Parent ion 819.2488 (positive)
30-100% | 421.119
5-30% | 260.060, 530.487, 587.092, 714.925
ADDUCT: [2M+Na]+
FORMULA: C21H22N2O4S
INSTRUMENT: Bruker timsTOF Pro 2
COLLISION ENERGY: 40 eV
CCS: 280.5
